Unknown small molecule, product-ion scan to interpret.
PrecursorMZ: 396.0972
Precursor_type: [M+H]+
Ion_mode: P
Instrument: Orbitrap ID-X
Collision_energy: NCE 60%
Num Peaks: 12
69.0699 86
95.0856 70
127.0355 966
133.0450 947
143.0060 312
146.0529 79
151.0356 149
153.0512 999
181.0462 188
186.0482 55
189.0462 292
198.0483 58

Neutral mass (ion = [M+H]+): 396.0972 - 1.0073 = 395.0899 Da.
formula_candidates=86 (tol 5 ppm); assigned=C20H17ClF3NO2; error=-0.2 ppm; rdbe=11
Identify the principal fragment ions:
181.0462 C10H7F2O+, loss of C10H11ClFNO
153.0512 C9H7F2+, loss of C11H11ClFNO2
151.0356 C9H5F2+, loss of C11H13ClFNO2
146.0529 C10H7F+, loss of C10H11ClF2NO2
143.0060 C7H5ClF+, loss of C13H13F2NO2
133.0450 C9H6F+, loss of C11H12ClF2NO2
127.0355 C7H5F2+, loss of C13H13ClFNO2
Likely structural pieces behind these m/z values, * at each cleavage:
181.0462 *C(=O)C1CC1c1c(F)cccc1F
153.0512 *C1CC1c1c(F)cccc1F
151.0356 *C1CC1c1c(F)cccc1F
143.0060 *C(*)c1ccc(Cl)c(F)c1
It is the C20H17ClF3NO2 compound drawn as O=C(NC1CCOC1c1ccc(Cl)c(F)c1)C1CC1c1c(F)cccc1F.
